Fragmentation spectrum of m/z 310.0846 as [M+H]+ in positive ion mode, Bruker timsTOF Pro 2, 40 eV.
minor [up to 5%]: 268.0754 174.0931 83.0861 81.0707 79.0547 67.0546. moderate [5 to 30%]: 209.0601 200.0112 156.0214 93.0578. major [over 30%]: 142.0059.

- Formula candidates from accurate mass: C14H8FN7O (-0.4 ppm), C15H16ClNO4 (+1.7 ppm), C13H12F5NO2 (-4.8 ppm), C9H17ClN5O3P (+5.1 ppm); 56 CHNOPSFCl formulas within 10 ppm
- Which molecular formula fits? C15H16ClNO4
- Assign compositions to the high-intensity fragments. 200.0112 C8H7ClNO3+; 156.0214 C7H7ClNO+; 142.0059 C6H5ClNO+
- Sum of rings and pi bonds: 8
- Library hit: 2-{2-chloro-4-[2-(cyclopent-2-en-1-yl)acetamido]phenoxy}acetic acid
- Resolved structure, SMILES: O=C(O)COc1ccc(NC(=O)CC2C=CCC2)cc1Cl
